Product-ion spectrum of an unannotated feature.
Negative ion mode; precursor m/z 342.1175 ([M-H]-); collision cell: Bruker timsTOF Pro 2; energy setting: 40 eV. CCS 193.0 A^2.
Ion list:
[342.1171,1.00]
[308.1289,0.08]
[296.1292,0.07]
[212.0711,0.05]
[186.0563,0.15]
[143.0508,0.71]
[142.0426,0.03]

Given [M-H]-, one obtains M = 342.1175 + 1.0073 = 343.1248 Da.
Accurate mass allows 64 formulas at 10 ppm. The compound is C19H21NO3S (+1.6 ppm, 10 rings plus double bonds).
So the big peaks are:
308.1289 C19H18NO3-, loss of hydrogen sulfide (H2S)
296.1292 C18H18NO3-, loss of CH2S
212.0711 C13H10NO2-, loss of C6H10OS
186.0563 C11H8NO2-, loss of C8H12OS
143.0508 C10H7O-, loss of C9H13NO2S
Fragment-to-structure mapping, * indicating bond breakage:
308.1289 *CCC1(C*)CC(NC(=O)c2cc(O)c3ccccc3c2)CCO1
186.0563 *NC(=O)c1cc(O)c2ccccc2c1
143.0508 *c1cc(O)c2ccccc2c1
Correct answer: O=C(NC1CCOC2(CCSC2)C1)c1cc(O)c2ccccc2c1 with formula C19H21NO3S
